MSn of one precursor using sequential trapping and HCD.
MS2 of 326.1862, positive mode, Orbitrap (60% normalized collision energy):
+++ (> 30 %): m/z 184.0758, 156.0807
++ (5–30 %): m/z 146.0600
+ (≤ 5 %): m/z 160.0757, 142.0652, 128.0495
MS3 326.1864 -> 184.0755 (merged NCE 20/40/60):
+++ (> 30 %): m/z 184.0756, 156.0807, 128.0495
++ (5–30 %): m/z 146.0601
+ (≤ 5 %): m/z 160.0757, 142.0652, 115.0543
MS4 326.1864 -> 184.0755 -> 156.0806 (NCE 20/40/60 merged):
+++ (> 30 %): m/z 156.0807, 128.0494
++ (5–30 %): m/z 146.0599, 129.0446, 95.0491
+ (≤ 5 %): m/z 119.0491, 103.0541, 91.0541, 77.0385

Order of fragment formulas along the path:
C19H24N3O2+ -(C7H14N2O)-> C12H10NO+ -(CO)-> C11H10N+
Question: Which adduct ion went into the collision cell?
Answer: [M+H]+
Question: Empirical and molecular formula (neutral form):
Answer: C19H23N3O2
Question: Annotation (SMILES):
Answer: C(Cc1ccc2ccccc2n1)C(=O)N1CCC(C(=O)NC)CC1
Question: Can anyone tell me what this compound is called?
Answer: N-methyl-1-[3-(quinolin-2-yl)propanoyl]piperidine-4-carboxamide
